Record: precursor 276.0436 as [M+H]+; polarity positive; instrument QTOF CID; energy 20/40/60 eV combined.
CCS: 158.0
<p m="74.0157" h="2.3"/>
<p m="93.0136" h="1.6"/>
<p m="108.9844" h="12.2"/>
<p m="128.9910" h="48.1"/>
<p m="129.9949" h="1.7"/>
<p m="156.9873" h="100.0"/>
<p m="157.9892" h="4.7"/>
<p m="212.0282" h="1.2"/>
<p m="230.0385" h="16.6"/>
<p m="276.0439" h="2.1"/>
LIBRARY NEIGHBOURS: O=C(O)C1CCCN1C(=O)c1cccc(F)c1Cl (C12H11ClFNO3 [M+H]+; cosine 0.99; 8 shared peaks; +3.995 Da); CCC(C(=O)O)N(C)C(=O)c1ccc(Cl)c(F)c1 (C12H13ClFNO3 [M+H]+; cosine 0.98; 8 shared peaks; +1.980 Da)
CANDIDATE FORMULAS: C11H11ClFNO4 (+0.9 ppm), C8H13F3NO2PS (+2.4 ppm), C10H8F3N3OS (+8.4 ppm); 43 CHNOPSFCl formulas within 10 ppm
FORMULA: C11H11ClFNO4
NAME: 3-[(3-chloro-4-fluorophenyl)formamido]-2-hydroxy-2-methylpropanoic acid
SMILES: CC(O)(CNC(=O)c1ccc(F)c(Cl)c1)C(=O)O
